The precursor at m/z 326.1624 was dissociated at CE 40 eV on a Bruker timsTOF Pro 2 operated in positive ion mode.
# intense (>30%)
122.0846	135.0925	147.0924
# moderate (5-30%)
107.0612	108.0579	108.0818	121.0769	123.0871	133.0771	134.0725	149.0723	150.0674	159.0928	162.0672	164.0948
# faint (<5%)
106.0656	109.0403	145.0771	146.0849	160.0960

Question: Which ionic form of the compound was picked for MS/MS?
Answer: [M+H]+
Question: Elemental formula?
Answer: C17H19N5O2
Question: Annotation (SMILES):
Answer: N(Cc1cc(-c2cnn(C)c2)no1)c1cc(C)ccc1NC(C)=O
